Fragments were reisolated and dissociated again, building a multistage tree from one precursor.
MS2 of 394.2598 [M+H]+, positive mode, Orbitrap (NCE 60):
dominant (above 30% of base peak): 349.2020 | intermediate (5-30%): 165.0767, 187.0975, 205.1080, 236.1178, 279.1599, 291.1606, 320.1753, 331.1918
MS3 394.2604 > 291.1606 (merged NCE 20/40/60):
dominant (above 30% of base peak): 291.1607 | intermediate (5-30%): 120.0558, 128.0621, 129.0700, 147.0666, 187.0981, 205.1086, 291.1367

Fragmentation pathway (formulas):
C23H32N5O+ -(C5H13NO)-> C18H19N4+
1. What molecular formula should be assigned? C23H31N5O
2. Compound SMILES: CN(C)CC1CC(O)CN1c1cc(N2CCC(=Cc3ccccc3)CC2)ncn1
